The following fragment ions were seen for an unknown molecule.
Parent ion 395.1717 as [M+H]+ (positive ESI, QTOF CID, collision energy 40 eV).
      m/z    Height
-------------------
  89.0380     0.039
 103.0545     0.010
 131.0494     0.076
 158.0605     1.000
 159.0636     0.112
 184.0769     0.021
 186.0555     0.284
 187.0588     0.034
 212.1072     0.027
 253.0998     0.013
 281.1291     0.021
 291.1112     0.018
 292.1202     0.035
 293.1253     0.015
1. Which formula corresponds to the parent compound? C21H22N4O4
2. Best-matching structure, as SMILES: COCc1nnc(C23CCC2CCN3C(=O)c2cc3ccccc3c(=O)n2C)o1
